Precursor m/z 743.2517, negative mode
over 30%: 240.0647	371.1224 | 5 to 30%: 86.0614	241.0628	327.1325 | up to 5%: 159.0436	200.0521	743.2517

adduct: [2M-H]-
formula: C17H19F3N2O4
fragments: 371.1224 C17H18F3N2O4-, 240.0647 C12H9F3NO-, 86.0614 C4H8NO-
smiles: CC(C)(C(=O)O)C(=O)NC1CC(=O)N(Cc2ccccc2C(F)(F)F)C1
instrument: Bruker timsTOF Pro 2
collision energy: stepped 20/40/60 eV
ccs: 246.6
